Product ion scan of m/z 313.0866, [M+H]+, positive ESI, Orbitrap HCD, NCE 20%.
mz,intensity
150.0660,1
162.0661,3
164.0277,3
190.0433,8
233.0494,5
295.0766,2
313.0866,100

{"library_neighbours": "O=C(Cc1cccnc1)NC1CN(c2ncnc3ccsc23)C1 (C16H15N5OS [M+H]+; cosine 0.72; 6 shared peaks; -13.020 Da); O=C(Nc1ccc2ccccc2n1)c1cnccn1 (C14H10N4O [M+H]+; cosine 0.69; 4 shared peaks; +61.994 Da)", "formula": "C14H12N6OS", "fragments": "233.0494 C10H9N4OS+; 190.0433 C9H8N3S+", "smiles": "O=C(NC1CN(c2ncnc3ccsc23)C1)c1cnccn1"}
